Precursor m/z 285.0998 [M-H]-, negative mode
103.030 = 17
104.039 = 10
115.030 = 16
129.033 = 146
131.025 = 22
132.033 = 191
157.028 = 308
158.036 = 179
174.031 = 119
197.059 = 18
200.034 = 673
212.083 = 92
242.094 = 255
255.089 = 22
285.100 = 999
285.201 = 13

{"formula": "C14H14N4O3", "precursor_ion": "C14H13N4O3-", "fragments": "242.094 C13H12N3O2-; 132.033 C7H4N2O-", "name": "4-[3-(oxan-3-yl)-1,2,4-oxadiazol-5-yl]-2,3-dihydro-1H-1,3-benzodiazol-2-one", "smiles": "O=c1[nH]c2cccc(-c3nc(C4CCCOC4)no3)c2[nH]1", "instrument": "Bruker timsTOF Pro 2", "collision_energy": "stepped 20/40/60 eV", "ccs": "171.3"}
